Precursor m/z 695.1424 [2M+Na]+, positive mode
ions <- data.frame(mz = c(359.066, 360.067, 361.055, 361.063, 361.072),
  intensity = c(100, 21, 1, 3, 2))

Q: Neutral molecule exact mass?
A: 336.0755
Q: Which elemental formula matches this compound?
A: C13H15F3N2O3S
Q: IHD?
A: 6
Q: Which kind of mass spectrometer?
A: Bruker timsTOF Pro 2
Q: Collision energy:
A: 20 eV
Q: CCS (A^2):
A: 240.3
